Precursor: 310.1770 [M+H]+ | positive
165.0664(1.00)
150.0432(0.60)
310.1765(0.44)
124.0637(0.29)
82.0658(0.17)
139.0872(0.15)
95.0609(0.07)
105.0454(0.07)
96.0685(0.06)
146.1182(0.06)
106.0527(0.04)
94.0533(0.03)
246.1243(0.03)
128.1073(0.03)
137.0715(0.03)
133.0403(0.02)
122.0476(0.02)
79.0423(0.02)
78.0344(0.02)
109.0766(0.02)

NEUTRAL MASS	309.1689
CANDIDATE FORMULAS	C13H28NO5P (-2.5 ppm), C15H23N3O4 (+2.8 ppm), C13H25F2N3OS (+3.5 ppm), C15H26ClF2NO (+8.5 ppm), C14H26F2NO2P (+9.1 ppm); 20 CHNOPSFCl formulas within 10 ppm
FORMULA	C15H23N3O4
PRECURSOR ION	C15H24N3O4+
GROUPS	alcohol; methoxy; urea; pyridine
SMILES	CCOC1CC(O)(CNC(=O)Nc2cc(C)cnc2OC)C1
NAME	3-[(3-ethoxy-1-hydroxycyclobutyl)methyl]-1-(2-methoxy-5-methylpyridin-3-yl)urea
INSTRUMENT	Bruker timsTOF Pro 2
COLLISION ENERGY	20/40/60 eV combined
CCS	179.8
